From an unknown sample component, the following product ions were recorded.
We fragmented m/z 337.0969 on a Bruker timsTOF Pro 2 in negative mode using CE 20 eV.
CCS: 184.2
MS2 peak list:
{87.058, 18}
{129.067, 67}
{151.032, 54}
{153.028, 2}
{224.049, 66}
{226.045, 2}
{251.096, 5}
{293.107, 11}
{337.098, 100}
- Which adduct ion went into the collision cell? [M-H]-
- Monoisotopic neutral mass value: 338.1033
- What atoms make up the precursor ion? C16H18ClN2O4-
- Fragment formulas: 224.049 C11H11ClNO2-, 151.032 C9H8Cl-, 129.067 C5H9N2O2-
- Peak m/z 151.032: C9H8Cl-
- The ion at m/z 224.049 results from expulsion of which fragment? C5H7NO2
- What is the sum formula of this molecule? C16H19ClN2O4
- Degrees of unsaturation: 8
- Which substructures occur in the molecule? carboxylic acid, amide, benzene ring, pyrrolidine, aryl chloride
- Structure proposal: c1(C2CN(C(=O)CN(C)C(C)=O)CC2C(=O)O)ccc(Cl)cc1
